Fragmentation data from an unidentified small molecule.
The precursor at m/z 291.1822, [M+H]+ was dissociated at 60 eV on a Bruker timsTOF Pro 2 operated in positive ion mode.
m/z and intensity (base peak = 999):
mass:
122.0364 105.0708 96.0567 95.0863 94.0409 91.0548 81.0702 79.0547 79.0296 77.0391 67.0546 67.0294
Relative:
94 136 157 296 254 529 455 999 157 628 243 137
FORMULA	C15H22N4O2
SMILES	CCNC(=O)c1ccc(NC2CCCC3OCCC23)nn1
NAME	N-ethyl-6-[(octahydro-1-benzofuran-4-yl)amino]pyridazine-3-carboxamide
